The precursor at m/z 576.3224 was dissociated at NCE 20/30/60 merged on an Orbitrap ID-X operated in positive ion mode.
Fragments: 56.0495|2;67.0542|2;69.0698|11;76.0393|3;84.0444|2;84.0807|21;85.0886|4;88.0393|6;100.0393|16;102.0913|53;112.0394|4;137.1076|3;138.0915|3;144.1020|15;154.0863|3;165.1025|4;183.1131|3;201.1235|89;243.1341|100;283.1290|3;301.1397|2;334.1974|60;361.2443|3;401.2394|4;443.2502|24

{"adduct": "[M+H]+", "neutral_mass": "575.3166", "precursor_ion": "C25H46N5O10+", "fragments": "443.2502 C20H35N4O7+, 334.1974 C14H28N3O6+, 243.1341 C11H19N2O4+, 201.1235 C9H17N2O3+, 102.0913 C5H12NO+", "formula": "C25H45N5O10", "groups": "carboxylic acid; amide", "smiles": "CC(=O)N(O)CCCCCNC(=O)CCC(=O)N(O)CCCCCNC(=O)CCC(=O)N(O)CCCCC(=O)O", "name": "MFO-1"}
